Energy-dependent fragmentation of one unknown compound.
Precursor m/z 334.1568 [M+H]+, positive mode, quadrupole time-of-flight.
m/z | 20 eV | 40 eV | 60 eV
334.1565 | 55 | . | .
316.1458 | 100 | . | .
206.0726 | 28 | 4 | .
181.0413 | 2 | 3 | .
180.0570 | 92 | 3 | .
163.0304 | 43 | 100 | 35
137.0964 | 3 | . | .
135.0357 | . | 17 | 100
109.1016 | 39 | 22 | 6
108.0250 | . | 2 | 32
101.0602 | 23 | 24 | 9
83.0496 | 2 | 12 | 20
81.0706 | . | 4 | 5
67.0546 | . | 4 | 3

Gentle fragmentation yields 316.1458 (C17H19FN3O2+) as the main ion, while stronger fragmentation makes 135.0357 (C7H4FN2+) the main ion.
FORMULA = C17H20FN3O3
SMILES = Fc1cccn2c(C(=O)NC(C)C3CC(C(=O)O)C3(C)C)ncc12
